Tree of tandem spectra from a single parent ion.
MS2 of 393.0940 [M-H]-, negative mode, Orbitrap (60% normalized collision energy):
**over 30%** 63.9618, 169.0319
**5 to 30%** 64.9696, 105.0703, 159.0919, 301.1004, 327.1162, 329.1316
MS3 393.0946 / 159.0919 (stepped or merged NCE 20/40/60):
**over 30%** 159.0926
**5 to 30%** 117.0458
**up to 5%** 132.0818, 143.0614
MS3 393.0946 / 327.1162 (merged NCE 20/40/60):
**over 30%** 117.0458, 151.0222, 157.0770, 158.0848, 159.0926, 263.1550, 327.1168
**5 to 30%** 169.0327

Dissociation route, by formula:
C18H21N2O4S2-, minus C8H10O4S2 gives C10H11N2-
C18H21N2O4S2-, minus H2O2S gives C18H19N2O2S-
Question: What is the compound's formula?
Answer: C18H22N2O4S2
Question: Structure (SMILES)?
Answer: Cc1ccc(C)c(S(=O)(=O)Nc2ccc(N3CCCCS3(=O)=O)cc2)c1
